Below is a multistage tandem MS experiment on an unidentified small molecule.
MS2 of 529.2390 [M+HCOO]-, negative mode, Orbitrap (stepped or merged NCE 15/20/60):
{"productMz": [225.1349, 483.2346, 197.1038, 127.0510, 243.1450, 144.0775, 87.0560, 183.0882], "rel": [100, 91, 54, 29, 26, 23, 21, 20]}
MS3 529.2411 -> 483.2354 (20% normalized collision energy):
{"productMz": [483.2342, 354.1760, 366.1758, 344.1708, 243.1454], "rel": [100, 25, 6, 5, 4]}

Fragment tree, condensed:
C25H33N6O7- -(CH2O2)-> C24H31N6O5-
Molecular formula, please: C24H32N6O5
Which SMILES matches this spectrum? N1CC(=O)NC(C)C(=O)NC(Cc2c[nH]c3ccccc23)C(=O)NC(C)C(=O)NC(C(C)C)C1=O
